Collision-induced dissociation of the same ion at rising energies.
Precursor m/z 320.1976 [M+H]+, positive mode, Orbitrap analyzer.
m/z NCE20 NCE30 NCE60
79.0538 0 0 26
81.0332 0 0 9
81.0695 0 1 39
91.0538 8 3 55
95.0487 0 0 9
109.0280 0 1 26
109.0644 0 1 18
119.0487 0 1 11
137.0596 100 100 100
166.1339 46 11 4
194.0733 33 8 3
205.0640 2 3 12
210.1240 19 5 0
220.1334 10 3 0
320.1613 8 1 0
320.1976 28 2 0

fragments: 220.1334 C13H18NO2+; 210.1240 C10H16N3O2+; 166.1339 C9H16N3+; 137.0596 C8H9O2+; 119.0487 C8H7O+; 109.0644 C7H9O+; 109.0280 C6H5O2+; 91.0538 C7H7+
formula: C17H25N3O3
smiles: CCCc1occc1C(=O)N1CCC(N2CCCNC2=O)CC1
